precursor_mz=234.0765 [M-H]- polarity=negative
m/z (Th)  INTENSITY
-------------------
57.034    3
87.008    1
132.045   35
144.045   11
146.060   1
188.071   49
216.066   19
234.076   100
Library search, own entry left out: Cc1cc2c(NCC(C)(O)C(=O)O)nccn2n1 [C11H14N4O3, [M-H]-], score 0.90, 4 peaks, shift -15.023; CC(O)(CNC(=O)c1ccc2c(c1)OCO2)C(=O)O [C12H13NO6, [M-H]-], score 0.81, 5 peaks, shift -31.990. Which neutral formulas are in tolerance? C7H14ClN5O2 (+0.7 ppm), C10H15F2NOS (-2.0 ppm), C7H13F4NO3 (+2.6 ppm), C12H13NO4 (-2.9 ppm); 6 CHNOPSFCl formulas within 5 ppm. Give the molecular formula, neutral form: C12H13NO4. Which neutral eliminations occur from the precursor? H2O (water) to 216.066, CH2O2 (formic acid (or H2O + CO)) to 188.071. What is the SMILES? CC(O)(CN1Cc2ccccc2C1=O)C(=O)O. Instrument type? Orbitrap ID-X. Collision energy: NCE 20.
